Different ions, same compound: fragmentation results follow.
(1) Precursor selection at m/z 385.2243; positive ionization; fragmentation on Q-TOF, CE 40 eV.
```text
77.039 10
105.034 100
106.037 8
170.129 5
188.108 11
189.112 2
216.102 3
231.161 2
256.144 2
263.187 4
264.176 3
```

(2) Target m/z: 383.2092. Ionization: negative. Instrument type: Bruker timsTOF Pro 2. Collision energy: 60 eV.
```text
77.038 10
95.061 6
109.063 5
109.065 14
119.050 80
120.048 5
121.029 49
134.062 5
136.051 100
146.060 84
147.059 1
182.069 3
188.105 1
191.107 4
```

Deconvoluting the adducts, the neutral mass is 384.2170 from 385.2243 as [M+H]+, 384.2165 from 383.2092 as [M-H]-.
1. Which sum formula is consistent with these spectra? C21H28N4O3
2. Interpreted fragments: from the [M-H]- precursor, 146.060 C9H8NO-, 136.051 C6H6N3O-, 121.029 C7H5O2-, 119.050 C8H7O-, 77.038 C6H5-
3. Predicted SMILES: COCCn1nc(C)c(NC(=O)C2CCCN(C(=O)c3ccccc3)C2)c1C
